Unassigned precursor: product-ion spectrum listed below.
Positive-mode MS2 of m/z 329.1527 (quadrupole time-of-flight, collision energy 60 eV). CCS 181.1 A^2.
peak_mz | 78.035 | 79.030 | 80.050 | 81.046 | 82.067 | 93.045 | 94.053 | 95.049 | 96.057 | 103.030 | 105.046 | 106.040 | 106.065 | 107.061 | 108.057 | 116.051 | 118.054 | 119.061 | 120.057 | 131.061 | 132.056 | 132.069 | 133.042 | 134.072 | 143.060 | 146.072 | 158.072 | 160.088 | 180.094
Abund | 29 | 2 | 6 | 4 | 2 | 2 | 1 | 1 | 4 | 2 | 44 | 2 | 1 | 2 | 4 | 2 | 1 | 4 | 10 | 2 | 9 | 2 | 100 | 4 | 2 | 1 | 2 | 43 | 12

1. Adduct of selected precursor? [M+H]+
2. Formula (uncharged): C16H17FN6O
3. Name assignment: 4-cyano-N-{[(2S,4S)-4-fluoro-1-(pyridazin-3-yl)pyrrolidin-2-yl]methyl}-1-methyl-1H-pyrrole-2-carboxamide
4. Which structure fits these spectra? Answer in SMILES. Cn1cc(C#N)cc1C(=O)NCC1CC(F)CN1c1cccnn1
